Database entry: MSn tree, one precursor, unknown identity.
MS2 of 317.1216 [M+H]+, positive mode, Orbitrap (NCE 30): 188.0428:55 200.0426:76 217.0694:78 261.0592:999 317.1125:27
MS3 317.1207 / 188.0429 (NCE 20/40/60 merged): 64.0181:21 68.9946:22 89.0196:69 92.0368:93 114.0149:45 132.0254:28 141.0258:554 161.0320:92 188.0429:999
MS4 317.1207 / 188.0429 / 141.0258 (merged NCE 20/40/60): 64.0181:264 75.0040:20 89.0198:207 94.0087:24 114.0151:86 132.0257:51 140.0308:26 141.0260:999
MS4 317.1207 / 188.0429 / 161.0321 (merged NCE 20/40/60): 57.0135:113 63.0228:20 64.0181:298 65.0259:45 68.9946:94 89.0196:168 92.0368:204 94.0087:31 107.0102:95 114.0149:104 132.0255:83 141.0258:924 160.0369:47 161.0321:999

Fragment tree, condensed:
C13H16F3N4O2+, minus C6H11NO2 gives C7H5F3N3+, minus CH2FN gives C6H3F2N2+
C13H16F3N4O2+, minus C6H11NO2 gives C7H5F3N3+, minus CHN gives C6H4F3N2+
Q: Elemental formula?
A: C13H15F3N4O2
Q: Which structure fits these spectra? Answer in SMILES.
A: CC(C)(C)OC(=O)NCc1nnc2cc(C(F)(F)F)ccn12
Q: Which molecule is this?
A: tert-butyl n-{[7-(trifluoromethyl)-[1,2,4]triazolo[4,3-a]pyridin-3-yl]methyl}carbamate
